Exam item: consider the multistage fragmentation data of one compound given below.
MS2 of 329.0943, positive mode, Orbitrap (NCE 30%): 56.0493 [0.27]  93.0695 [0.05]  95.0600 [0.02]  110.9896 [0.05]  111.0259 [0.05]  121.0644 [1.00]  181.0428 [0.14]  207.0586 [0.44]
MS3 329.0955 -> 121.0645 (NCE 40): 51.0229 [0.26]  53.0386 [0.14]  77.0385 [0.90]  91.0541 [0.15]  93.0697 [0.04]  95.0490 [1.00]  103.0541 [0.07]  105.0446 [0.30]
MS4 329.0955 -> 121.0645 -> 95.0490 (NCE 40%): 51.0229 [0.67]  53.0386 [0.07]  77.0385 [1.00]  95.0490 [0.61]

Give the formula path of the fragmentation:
C17H17N2O3S+ -(C9H8N2O2S)-> C8H9O+ -(C2H2)-> C6H7O+
Anyone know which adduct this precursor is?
[M+H]+
Molecular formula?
C17H16N2O3S
Structure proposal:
CC(Oc1ccccc1)C(=O)NCc1cc(-c2cccs2)on1
